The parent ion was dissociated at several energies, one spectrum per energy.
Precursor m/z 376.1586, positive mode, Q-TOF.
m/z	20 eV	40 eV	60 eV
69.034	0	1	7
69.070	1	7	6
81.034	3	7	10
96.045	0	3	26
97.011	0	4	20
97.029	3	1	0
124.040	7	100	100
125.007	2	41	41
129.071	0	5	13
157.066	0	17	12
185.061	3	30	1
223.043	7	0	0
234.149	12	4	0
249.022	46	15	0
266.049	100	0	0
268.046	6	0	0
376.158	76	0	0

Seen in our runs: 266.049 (C12H12NO4S+) tops the low-energy scan, 124.040 (C6H6NO2+) tops the high-energy scan.
Question: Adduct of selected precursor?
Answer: [M+H]+
Question: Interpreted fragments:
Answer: 266.049 C12H12NO4S+; 249.022 C12H9O4S+; 234.149 C14H20NO2+; 125.007 C6H5OS+; 124.040 C6H6NO2+; 97.011 C5H5S+; 96.045 C5H6NO+
Question: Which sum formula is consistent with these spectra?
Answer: C20H25NO4S
Question: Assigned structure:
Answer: O=C(NC1CCCCCCC1)c1occc1CS(=O)(=O)c1ccccc1
